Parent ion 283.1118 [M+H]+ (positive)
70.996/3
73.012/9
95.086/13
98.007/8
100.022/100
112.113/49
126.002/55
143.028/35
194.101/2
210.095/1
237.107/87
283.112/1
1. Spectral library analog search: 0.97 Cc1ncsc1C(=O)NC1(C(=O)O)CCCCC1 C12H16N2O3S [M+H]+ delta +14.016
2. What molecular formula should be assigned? C13H18N2O3S
3. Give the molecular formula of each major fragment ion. 237.107 C12H17N2OS+; 143.028 C5H7N2OS+; 126.002 C5H4NOS+; 112.113 C7H14N+; 100.022 C4H6NS+; 98.007 C4H4NS+; 95.086 C7H11+
4. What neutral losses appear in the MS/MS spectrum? CH2O2 (formic acid (or H2O + CO)) to 237.107
5. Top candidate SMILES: Cc1ncsc1C(=O)NC1(C(=O)O)CCC(C)CC1
6. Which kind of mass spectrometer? Bruker timsTOF Pro 2
7. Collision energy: 40 eV
8. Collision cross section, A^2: 169.6
